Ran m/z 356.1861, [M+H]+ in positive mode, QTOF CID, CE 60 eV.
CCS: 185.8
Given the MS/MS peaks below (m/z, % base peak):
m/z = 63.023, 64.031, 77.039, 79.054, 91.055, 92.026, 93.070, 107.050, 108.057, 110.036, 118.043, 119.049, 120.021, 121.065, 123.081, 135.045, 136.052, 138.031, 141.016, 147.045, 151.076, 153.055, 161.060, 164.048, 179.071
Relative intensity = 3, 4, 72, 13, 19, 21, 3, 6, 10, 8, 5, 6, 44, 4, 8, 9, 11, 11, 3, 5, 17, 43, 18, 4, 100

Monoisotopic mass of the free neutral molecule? 355.1784
Formula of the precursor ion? C21H26NO4+
Which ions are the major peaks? 179.071 C10H11O3+; 120.021 C7H4O2+; 77.039 C6H5+
Label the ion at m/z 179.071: C10H11O3+
Interpret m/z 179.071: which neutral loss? C11H15NO
Is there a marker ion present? 91.055 = benzyl/tropylium; 77.039 = phenyl
Which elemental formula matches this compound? C21H25NO4
RDB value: 10
Functional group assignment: methoxy, secondary amine, benzene ring
In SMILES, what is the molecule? COc1cc(CNCC2CCOC2c2ccccc2)cc2c1OCCO2
